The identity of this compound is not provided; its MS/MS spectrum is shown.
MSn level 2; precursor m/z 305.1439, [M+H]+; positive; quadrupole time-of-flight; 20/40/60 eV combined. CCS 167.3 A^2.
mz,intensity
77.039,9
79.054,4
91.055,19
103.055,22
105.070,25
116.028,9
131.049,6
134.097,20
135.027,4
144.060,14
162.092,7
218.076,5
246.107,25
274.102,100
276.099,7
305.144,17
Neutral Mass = 304.1358
Precursor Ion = C15H21N4OS+
Fragments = 274.102 C14H16N3OS+, 246.107 C13H16N3S+, 134.097 C9H12N+, 105.070 C8H9+, 103.055 C8H7+
Neutral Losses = CH5N (methylamine) to 274.102
Diagnostic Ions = 91.055 = benzyl/tropylium; 77.039 = phenyl
Formula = C15H20N4OS
Rdbe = 8
Groups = amide, thioether, benzene ring
Smiles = CCn1c(C)nnc1SC(Cc1ccccc1)C(=O)NC
